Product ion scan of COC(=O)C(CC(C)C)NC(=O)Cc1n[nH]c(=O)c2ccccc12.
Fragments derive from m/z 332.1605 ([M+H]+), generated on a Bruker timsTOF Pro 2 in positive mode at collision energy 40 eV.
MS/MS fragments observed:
strong (>30%): 159.0563
medium (5-30%): 187.0510 131.0504 103.0551
weak (<5%): 131.0614 121.0658 86.0967 77.0388
